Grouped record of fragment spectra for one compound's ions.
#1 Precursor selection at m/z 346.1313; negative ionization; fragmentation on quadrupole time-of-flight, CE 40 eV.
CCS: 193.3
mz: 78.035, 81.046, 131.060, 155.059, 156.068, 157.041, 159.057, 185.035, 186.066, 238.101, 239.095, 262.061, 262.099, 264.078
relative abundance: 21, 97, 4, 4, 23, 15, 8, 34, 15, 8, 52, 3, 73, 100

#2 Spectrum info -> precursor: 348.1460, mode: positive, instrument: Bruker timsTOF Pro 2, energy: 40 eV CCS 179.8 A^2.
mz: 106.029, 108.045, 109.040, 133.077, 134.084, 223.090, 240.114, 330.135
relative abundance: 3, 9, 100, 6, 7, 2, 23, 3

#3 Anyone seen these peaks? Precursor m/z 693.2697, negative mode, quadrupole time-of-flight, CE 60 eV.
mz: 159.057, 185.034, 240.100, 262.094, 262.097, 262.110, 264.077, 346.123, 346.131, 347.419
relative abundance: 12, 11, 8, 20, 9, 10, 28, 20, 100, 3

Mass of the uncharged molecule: 347.1386 from 346.1313 as [M-H]-; 347.1387 from 348.1460 as [M+H]+; 347.1385 from 693.2697 as [2M-H]-.
- Candidate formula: C19H17N5O2
- Fragment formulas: from the [M+H]+ precursor, 240.114 C14H14N3O+; 134.084 C8H10N2+; 133.077 C8H9N2+; 109.040 C5H5N2O+; 108.045 C6H6NO+
- Deduced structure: Cc1cc(C(=O)Nc2ccc3c(c2)CCN3C(=O)c2cccnc2)[nH]n1
